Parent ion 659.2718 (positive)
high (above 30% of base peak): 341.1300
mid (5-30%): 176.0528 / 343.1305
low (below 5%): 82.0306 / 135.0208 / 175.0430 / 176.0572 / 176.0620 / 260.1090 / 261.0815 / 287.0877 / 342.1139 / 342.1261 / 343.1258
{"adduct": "[2M+Na]+", "formula": "C17H22N2O2S", "smiles": "Cc1cc(NC(=O)C(C)Sc2c(C)c(C)cc(C)c2C)on1", "name": "N-(3-methyl-1,2-oxazol-5-yl)-2-[(2,3,5,6-tetramethylphenyl)sulfanyl]propanamide", "instrument": "Bruker timsTOF Pro 2", "collision_energy": "40 eV", "ccs": "235.2"}
